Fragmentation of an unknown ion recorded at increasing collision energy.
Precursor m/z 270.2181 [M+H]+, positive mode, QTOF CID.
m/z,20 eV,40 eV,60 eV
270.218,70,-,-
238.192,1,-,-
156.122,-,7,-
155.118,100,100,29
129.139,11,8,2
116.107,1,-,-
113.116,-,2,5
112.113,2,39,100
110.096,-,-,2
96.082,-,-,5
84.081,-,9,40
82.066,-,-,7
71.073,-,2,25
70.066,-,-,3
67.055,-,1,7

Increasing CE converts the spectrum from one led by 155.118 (C8H15N2O+) to one led by 112.113 (C7H14N+).
Major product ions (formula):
155.118 C8H15N2O+; 129.139 C7H17N2+; 112.113 C7H14N+; 84.081 C5H10N+; 71.073 C4H9N+
State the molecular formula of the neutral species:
C14H27N3O2
Molecule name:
1-[3-(dimethylamino)cyclopentyl]-3-[(1-methoxycyclobutyl)methyl]urea
Annotation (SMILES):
COC1(CNC(=O)NC2CCC(N(C)C)C2)CCC1
